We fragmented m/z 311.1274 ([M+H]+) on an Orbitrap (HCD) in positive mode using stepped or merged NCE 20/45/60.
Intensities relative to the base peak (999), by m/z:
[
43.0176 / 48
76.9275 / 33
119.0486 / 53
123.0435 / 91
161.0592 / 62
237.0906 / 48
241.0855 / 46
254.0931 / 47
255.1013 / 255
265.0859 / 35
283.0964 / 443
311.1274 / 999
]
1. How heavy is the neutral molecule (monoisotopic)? 310.1205
2. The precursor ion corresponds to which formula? C19H19O4+
3. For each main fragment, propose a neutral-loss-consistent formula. 283.0964 C17H15O4+, 265.0859 C17H13O3+, 255.1013 C16H15O3+, 254.0931 C16H14O3+, 241.0855 C15H13O3+, 237.0906 C16H13O2+, 161.0592 C10H9O2+, 43.0176 C2H3O+
4. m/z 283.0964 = C17H15O4+
5. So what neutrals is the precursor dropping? C2H4 (ethylene) to 283.0964, C2H6O (ethanol) to 265.0859, C3H6O2 (C3H6O2 (methyl acetate or propionic acid)) to 237.0906
6. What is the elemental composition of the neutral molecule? C19H18O4
7. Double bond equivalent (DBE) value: 11
8. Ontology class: Cycloheptafurans
9. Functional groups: phenol, benzene ring, furan
10. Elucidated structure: CCOc1cc(-c2ccc(O)cc2)cc(=O)c2c(C)oc(C)c12
11. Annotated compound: 8-ethoxy-6-(4-hydroxyphenyl)-1,3-dimethyl-4H-cyclohepta[c]furan-4-one
